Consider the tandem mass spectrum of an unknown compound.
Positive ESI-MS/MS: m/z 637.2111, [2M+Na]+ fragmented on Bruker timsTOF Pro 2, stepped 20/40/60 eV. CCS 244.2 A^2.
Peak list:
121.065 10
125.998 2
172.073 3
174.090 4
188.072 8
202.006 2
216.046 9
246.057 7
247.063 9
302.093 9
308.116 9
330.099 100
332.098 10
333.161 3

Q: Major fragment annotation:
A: 330.099 C13H17N5NaO2S+; 216.046 C10H11NNaOS+; 174.090 C9H13NNaO+; 172.073 C9H11NNaO+; 121.065 C8H9O+
Q: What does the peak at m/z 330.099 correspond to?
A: C13H17N5NaO2S+
Q: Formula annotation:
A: C13H17N5O2S
Q: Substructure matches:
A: amide, methoxy, thioether, benzene ring
Q: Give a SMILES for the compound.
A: COc1ccccc1CN(C)C(=O)CSc1nnnn1C
